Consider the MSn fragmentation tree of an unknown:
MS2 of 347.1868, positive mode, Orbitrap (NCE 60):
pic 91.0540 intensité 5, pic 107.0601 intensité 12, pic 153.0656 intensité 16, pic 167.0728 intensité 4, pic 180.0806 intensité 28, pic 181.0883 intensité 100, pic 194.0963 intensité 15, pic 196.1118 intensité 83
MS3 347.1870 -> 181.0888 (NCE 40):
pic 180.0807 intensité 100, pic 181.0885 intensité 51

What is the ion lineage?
C21H23N4O+ -(C8H12N3O)-> C13H11N+
What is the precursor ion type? [M+H]+. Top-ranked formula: C21H22N4O. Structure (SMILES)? Cc1ccc(CC(NC(=O)c2n[nH]c3c2CCC3)c2ccccn2)cc1.
